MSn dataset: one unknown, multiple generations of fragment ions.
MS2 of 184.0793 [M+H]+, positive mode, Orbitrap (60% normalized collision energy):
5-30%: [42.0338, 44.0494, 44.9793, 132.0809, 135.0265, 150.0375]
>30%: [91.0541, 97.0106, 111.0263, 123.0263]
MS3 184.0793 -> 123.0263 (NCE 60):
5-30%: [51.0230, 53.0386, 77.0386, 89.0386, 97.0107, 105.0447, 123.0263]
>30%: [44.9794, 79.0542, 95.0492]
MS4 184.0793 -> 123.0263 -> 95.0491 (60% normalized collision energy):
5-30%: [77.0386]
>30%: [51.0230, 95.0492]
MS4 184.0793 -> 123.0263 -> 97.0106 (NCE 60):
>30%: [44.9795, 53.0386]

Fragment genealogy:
C9H14NOS+ -(C2H7NO)-> C7H7S+ -(C2H2)-> C5H5S+
1. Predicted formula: C9H13NOS
2. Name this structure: Ulotaront
3. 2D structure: s1ccc2c1C(CNC)OCC2
